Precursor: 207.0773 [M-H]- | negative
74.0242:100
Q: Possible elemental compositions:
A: C8H14F2N2S (0.0 ppm), C10H12N2O3 (-1.0 ppm), C5H13ClN6O (+3.1 ppm)
Q: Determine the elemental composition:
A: C10H12N2O3
Q: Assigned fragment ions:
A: 74.0242 C2H4NO2-
Q: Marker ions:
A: 74.0242 = glycinate
Q: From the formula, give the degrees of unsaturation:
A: 6
Q: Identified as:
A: 2-{[(3-methylphenyl)carbamoyl]amino}acetic acid
Q: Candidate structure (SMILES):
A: Cc1cccc(NC(=O)NCC(=O)O)c1
Q: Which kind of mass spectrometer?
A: Orbitrap ID-X
Q: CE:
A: 15% (normalized)
